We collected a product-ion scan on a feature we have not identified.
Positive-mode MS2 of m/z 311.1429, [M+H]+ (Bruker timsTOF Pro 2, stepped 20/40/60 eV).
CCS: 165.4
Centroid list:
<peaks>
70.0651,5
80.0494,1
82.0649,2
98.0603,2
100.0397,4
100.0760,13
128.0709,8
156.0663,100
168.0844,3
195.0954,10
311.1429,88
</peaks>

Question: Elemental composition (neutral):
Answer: C15H22N2O3S
Question: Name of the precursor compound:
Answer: 3-[2-(4-tert-butyl-1,3-thiazol-2-yl)morpholin-4-yl]oxolan-2-one
Question: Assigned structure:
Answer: CC(C)(C)c1csc(C2CN(C3CCOC3=O)CCO2)n1
